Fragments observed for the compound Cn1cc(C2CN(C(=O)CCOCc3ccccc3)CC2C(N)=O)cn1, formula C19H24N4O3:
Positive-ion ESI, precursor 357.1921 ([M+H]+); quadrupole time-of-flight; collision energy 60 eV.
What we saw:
S [30-100%]: m/z 130.066, 145.077, 147.092, 158.048, 173.072, 174.067, 199.075, 214.098
